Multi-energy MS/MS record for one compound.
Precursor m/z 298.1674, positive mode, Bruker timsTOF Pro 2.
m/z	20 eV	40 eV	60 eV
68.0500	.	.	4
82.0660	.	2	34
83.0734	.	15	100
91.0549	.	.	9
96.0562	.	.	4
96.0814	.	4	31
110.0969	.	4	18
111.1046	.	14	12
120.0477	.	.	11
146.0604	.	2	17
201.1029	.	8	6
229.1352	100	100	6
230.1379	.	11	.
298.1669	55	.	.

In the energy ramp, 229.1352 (C14H17N2O+) starts as the base peak and 83.0734 (C5H9N+) ends as it.
- Which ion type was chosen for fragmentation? [M+H]+
- Peak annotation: 229.1352 C14H17N2O+; 146.0604 C9H8NO+; 111.1046 C7H13N+; 110.0969 C7H12N+; 96.0814 C6H10N+; 83.0734 C5H9N+; 82.0660 C5H8N+
- What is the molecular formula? C16H19N5O
- Translate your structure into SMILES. N#Cc1ccccc1OCCN1CCCCC1c1nc[nH]n1
- Which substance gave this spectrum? 2-{2-[2-(1H-1,2,4-triazol-3-yl)piperidin-1-yl]ethoxy}benzonitrile
